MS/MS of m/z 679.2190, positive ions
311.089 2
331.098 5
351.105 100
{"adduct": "[2M+Na]+", "formula": "C14H15F3N4O2", "instrument": "Bruker timsTOF Pro 2", "collision_energy": "60 eV", "ccs": "260.5"}
